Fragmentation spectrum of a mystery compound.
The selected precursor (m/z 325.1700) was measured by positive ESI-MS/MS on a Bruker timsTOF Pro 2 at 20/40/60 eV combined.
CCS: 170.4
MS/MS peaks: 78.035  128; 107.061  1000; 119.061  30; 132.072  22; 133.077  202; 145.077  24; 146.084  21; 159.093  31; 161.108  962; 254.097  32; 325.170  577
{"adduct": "[M+H]+", "formula": "C15H24N4O2S", "smiles": "CN(C1CCN(c2ccccn2)CC1)S(=O)(=O)N1CCCC1"}
